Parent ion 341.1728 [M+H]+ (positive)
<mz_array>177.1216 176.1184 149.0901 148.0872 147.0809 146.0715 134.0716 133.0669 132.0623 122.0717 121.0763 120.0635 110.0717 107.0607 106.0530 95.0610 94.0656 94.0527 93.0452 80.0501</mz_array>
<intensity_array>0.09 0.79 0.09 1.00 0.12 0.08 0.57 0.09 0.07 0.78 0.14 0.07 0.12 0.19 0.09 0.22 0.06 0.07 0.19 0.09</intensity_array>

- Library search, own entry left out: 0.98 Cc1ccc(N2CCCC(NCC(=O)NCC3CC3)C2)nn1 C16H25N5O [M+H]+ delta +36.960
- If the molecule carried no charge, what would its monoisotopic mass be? 340.1648
- Based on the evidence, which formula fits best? C17H20N6O2
- Any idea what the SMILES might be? Cc1ccc(N2CCCC(NCc3nc(-c4ccoc4)no3)C2)nn1
- Which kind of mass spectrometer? Bruker timsTOF Pro 2
- CE: 60 eV
- CCS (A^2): 177.7
